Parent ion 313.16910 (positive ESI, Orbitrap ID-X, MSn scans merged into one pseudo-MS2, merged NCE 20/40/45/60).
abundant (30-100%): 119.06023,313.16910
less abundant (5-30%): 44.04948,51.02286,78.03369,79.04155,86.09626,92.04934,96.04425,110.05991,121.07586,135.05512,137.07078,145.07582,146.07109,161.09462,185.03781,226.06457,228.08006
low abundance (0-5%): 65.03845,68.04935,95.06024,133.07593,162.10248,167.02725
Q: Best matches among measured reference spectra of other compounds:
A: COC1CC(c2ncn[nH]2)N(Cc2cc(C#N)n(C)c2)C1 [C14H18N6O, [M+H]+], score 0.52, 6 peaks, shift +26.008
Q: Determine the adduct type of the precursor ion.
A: [M+H]+
Q: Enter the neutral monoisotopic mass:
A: 312.1620
Q: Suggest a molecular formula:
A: C14H24N4O2S
Q: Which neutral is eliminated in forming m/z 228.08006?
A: C5H11N
Q: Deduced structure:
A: CCNS(=O)(=O)c1cccnc1N1CCN(C(C)C)CC1
